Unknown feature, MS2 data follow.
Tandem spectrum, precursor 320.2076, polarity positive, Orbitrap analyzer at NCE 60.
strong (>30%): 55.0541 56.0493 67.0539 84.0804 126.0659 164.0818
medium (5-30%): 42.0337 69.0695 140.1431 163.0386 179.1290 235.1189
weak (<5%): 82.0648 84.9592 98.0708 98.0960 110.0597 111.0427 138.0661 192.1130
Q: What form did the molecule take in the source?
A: [M+H]+
Q: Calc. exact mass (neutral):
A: 319.2008
Q: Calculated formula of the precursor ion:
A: C16H26N5O2+
Q: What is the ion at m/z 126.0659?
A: C5H8N3O+
Q: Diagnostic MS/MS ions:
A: 84.0804 = tetrahydropyridinium (piperidine type)
Q: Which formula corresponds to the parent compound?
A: C16H25N5O2
Q: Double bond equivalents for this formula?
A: 7
Q: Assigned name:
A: N-CYCLOPENTYL-4-[(3-METHOXYPYRAZIN-2-YL)AMINO]PIPERIDINE-1-CARBOXAMIDE
Q: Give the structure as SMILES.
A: COc1nccnc1NC1CCN(C(=O)NC2CCCC2)CC1
